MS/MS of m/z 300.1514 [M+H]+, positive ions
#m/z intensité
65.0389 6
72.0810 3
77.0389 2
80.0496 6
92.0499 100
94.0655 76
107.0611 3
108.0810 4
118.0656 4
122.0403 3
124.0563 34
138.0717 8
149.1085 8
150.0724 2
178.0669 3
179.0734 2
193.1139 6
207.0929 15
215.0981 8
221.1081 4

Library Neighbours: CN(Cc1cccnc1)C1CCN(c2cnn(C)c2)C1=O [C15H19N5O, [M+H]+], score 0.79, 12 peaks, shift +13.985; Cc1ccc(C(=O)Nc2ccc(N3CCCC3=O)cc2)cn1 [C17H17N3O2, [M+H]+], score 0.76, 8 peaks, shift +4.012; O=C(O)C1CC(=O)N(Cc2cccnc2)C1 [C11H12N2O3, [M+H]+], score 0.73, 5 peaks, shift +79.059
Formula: C17H18FN3O
Fragments: 124.0563 C7H7FN+; 94.0655 C6H8N+; 92.0499 C6H6N+
Smiles: CN(Cc1cccnc1)C1CCN(c2ccccc2F)C1=O
Instrument: Bruker timsTOF Pro 2
Collision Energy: 40 eV
Ccs: 168.6
